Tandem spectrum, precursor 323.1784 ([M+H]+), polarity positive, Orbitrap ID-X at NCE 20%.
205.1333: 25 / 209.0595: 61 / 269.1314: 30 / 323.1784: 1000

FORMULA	C17H26N2O2S
SMILES	Cc1ccc(S(=O)(=O)N2CCCN(C3CCC3)CC2)cc1C
